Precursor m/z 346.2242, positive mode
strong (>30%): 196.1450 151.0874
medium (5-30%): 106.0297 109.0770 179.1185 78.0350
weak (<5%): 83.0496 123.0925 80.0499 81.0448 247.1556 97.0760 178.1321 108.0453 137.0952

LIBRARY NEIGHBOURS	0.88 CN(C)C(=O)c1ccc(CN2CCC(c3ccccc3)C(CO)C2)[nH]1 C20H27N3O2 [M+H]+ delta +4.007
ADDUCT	[M+H]+
CANDIDATE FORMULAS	C18H27N5O2 (+1.3 ppm), C15H31ClF3N3 (+3.1 ppm), C16H32N3O3P (-3.5 ppm), C17H31NO6 (+5.2 ppm), C16H26F3N5 (+8.4 ppm); 19 CHNOPSFCl formulas within 10 ppm
FORMULA	C18H27N5O2
SMILES	CCn1cc(C2OCCCC2NCc2ccc(C(=O)N(C)C)[nH]2)cn1
INSTRUMENT	Bruker timsTOF Pro 2
COLLISION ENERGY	stepped 20/40/60 eV
CCS	177.7
